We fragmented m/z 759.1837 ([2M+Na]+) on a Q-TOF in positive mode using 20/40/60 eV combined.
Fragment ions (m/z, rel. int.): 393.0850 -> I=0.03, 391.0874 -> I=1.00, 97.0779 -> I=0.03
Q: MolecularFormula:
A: C15H20N4O3S2
Q: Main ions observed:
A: 97.0779 C5H9N2+
Q: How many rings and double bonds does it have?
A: 8
Q: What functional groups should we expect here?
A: sulfone, urea, thiophene, pyrazole
Q: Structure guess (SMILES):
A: CCn1cc(CNC(=O)NC2CC(C)S(=O)(=O)c3sccc32)cn1
